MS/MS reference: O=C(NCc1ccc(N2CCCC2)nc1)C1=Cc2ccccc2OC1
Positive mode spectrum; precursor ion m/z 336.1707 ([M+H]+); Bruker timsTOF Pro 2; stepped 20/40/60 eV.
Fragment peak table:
336.1727|1.00,161.1082|0.55,204.1138|0.16,162.0670|0.09,133.0762|0.09,202.0984|0.06,106.0658|0.04,159.0450|0.04,176.1191|0.04,115.0550|0.04,131.0511|0.02,119.0609|0.02
Collision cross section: 189.7
